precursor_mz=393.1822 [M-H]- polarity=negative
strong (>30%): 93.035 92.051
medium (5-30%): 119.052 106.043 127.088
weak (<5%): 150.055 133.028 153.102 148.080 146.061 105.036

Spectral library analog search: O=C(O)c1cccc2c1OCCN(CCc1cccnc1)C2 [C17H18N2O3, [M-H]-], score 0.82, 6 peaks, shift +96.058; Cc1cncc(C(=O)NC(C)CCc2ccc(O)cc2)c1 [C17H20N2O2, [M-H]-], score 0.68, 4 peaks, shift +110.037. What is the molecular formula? C23H26N2O4. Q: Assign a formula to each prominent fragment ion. 150.055 C8H8NO2-, 127.088 C6H11N2O-, 119.052 C8H7O-, 106.043 C7H6O-, 93.035 C6H5O-, 92.051 C6H6N-. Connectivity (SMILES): C(=O)(NC1COc2ccccc2C1)C1CCN(C(=O)COc2ccccc2)CC1. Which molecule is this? N-(3,4-dihydro-2H-1-benzopyran-3-yl)-1-(2-phenoxyacetyl)piperidine-4-carboxamide. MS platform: Bruker timsTOF Pro 2. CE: 60 eV. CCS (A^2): 204.9.
